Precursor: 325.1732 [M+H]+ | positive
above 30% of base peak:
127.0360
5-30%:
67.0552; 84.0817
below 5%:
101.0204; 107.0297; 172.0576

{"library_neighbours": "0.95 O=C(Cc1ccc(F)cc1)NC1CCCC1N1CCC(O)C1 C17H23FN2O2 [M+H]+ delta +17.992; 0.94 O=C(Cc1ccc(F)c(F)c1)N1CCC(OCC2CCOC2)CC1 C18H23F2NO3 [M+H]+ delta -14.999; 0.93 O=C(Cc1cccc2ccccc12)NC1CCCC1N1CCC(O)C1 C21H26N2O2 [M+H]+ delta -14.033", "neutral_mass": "324.1649", "formula": "C17H22F2N2O2", "fragments": "172.0576 C8H8F2NO+, 127.0360 C7H5F2+, 84.0817 C5H10N+, 67.0552 C5H7+", "name": "2-(3,4-difluorophenyl)-N-[(1R,2S)-2-(3-hydroxypyrrolidin-1-yl)cyclopentyl]acetamide", "smiles": "O=C(Cc1ccc(F)c(F)c1)NC1CCCC1N1CCC(O)C1", "instrument": "Bruker timsTOF Pro 2", "collision_energy": "60 eV", "ccs": "177.1"}
